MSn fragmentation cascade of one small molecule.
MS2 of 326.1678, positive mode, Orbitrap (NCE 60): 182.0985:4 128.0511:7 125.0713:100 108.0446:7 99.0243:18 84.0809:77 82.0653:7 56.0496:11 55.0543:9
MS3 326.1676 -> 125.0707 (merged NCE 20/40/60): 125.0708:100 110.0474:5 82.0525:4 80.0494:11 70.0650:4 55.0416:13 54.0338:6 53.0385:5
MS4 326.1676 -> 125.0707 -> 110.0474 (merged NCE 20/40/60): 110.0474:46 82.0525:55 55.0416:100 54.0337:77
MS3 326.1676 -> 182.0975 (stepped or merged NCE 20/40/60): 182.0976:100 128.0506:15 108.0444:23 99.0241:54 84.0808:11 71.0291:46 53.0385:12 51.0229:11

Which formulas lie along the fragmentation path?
C16H22F2N3O2+ -(C10H13F2NO)-> C6H9N2O+ -(CH3)-> C5H6N2O+
C16H22F2N3O2+ -(C6H9FN2O)-> C10H13FNO+
{"adduct": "[M+H]+", "formula": "C16H21F2N3O2", "smiles": "CCc1cnc(OC2CCN(C(=O)C3CC(F)(F)C3)CC2)nc1"}
